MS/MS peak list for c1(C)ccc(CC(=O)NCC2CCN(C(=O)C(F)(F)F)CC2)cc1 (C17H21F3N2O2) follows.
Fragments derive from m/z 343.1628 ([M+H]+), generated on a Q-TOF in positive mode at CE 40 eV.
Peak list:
105.070 <1000> / 194.079 <525> / 81.070 <110> / 79.054 <63> / 140.032 <45> / 77.039 <38> / 211.106 <33> / 103.054 <31> / 126.017 <20>
